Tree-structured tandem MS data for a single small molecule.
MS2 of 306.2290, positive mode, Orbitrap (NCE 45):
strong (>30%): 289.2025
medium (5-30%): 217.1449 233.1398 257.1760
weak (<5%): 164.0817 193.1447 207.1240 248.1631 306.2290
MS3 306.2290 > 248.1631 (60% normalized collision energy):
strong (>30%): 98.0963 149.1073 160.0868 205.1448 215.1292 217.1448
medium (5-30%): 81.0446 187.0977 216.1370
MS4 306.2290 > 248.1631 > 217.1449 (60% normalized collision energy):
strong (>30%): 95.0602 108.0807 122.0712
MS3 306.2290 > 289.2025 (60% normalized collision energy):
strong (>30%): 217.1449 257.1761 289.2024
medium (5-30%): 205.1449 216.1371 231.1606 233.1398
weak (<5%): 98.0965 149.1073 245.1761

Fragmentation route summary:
C16H28N5O+ -(C3H8N)-> C13H20N4O+ -(CH3O)-> C12H17N4+
C16H28N5O+ -(H3N)-> C16H25N4O+
Name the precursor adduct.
[M+H]+
Empirical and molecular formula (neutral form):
C16H27N5O
What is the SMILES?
COC1CC(CN)N(c2cc(N3CCC(C)CC3)ncn2)C1
Name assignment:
1-[(2S,4S)-4-methoxy-1-[6-(4-methylpiperidin-1-yl)pyrimidin-4-yl]pyrrolidin-2-yl]methanamine
